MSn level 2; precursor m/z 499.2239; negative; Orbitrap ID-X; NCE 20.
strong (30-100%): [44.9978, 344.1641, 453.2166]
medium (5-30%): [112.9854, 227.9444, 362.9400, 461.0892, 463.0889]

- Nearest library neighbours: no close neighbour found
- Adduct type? [M+HCOO]-
- Suggest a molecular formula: C29H30N2O3
- What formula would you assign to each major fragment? 453.2166 C29H29N2O3-, 344.1641 C23H22NO2-
- Structural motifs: amide, benzene ring
- Predicted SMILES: Cc1ccc(C(NC(=O)Cc2ccc(OCc3c(C)noc3C)cc2)c2ccccc2)c(C)c1
